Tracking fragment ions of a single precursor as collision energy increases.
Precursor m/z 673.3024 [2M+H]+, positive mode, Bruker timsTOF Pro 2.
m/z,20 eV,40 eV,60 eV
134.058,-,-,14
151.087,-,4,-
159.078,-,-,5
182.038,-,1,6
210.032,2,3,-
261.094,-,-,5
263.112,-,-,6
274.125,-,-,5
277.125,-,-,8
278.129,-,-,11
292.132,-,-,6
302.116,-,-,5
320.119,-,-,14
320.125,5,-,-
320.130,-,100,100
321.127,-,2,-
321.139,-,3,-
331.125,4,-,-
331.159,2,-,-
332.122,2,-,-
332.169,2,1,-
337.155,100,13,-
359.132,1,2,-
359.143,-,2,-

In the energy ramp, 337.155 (C20H21N2O3+) starts as the base peak and 320.130 (C20H18NO3+) ends as it.
fragments: 337.155 C20H21N2O3+, 320.130 C20H18NO3+, 134.058 C8H8NO+
formula: C20H20N2O3
smiles: Cc1ccc2c(CC(=O)NCc3cccc(C(N)=O)c3)coc2c1C
